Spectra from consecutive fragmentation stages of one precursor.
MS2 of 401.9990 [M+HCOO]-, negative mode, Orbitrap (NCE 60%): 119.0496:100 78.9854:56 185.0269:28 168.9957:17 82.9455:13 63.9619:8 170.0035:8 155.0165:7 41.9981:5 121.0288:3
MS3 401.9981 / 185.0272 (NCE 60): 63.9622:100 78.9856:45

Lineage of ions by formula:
C13H15Cl2FNO6S-, minus C5H6Cl2FNO3 gives C8H9O3S-
State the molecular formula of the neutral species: C12H14Cl2FNO4S
Class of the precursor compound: Benzene and substituted derivatives / Benzenesulfonyl compounds
Translate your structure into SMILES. CS(=O)(=O)c1ccc(C(O)C(CF)NC(=O)C(Cl)Cl)cc1
State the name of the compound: Florfenicol
